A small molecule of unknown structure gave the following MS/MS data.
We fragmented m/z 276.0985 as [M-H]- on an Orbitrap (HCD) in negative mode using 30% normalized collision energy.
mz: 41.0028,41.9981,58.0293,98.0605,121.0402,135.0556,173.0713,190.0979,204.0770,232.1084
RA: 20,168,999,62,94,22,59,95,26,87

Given [M-H]-, one obtains M = 276.0985 + 1.0073 = 277.1058 Da.
Q: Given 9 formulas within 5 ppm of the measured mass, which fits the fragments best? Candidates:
C11H17F2N3OS -0.9 ppm, 89%
C8H16ClN7O2 +1.4 ppm, 91%
C13H15N3O4 -1.7 ppm, 100%
Going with C13H15N3O4 here - most fragments fit it, -1.7 ppm off, RDBE 8.
Key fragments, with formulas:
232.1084 C12H14N3O2-, loss of carbon dioxide (CO2)
190.0979 C10H12N3O-, loss of C3H2O3
173.0713 C10H9N2O-, loss of C3H5NO3
121.0402 C6H5N2O-, loss of C7H9NO3
98.0605 C5H8NO-, loss of C8H6N2O3
58.0293 C2H4NO-, loss of C11H10N2O3
41.9981 CNO-, loss of C12H14N2O3; cyanate
Fragmentation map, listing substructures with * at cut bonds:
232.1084 *c1ccc(C(=O)N2CCC(NC(C)=O)C2)cn1
190.0979 *NC1CCN(C(=O)c2ccc(*)nc2)C1
173.0713 *c1ccc(C(=O)N2CCC(*)C2)cn1
58.0293 *NC(C)=O
We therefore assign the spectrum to CC(=O)NC1CCN(C(=O)c2ccc(C(=O)O)nc2)C1, a compound of formula C13H15N3O4.
